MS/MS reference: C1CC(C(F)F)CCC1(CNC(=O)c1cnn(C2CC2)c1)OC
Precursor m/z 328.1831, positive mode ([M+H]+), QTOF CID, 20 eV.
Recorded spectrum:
- > 30 %: 296.158; 135.055
CCS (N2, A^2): 179.5
